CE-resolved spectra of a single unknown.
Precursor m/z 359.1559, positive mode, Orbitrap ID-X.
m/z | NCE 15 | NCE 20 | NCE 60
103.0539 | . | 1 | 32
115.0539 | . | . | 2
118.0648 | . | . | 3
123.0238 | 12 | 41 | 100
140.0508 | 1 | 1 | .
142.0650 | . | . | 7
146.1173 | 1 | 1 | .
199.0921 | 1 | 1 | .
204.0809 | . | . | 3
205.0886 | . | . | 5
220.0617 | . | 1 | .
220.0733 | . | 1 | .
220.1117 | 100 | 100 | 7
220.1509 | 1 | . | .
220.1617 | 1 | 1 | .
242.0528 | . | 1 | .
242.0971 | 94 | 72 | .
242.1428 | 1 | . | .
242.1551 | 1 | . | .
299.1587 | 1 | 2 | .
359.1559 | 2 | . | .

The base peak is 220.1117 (C16H14N+) when the collision energy is low and 123.0238 (C7H4FO+) when it is high.
- In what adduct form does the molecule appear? [M+H]+
- Which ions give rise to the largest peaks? 242.0971 C15H13FNO+; 220.1117 C16H14N+; 123.0238 C7H4FO+; 103.0539 C8H7+
- What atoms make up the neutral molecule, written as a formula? C23H19FN2O
- Structure, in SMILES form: O=C(NCC(c1ccccc1)c1c[nH]c2ccccc12)c1ccccc1F
